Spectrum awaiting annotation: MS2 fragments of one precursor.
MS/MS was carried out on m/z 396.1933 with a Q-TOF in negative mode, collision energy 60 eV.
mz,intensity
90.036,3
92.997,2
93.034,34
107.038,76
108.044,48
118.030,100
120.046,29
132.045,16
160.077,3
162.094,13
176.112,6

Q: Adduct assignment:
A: [M-H]-
Q: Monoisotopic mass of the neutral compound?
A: 397.2002
Q: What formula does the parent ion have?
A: C22H26N3O4-
Q: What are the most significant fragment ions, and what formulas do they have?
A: 118.030 C7H4NO-, 107.038 C6H5NO-, 93.034 C6H5O-
Q: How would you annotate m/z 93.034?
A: C6H5O-
Q: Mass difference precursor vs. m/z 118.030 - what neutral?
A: C15H22N2O3
Q: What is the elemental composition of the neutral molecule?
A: C22H27N3O4
Q: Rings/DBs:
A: 11
Q: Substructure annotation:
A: amide, aniline nitrogen, benzene ring, piperidine, furan
Q: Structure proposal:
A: CCC1CN(CC(=O)NC2CCN(C(=O)c3ccco3)CC2)c2ccccc2O1
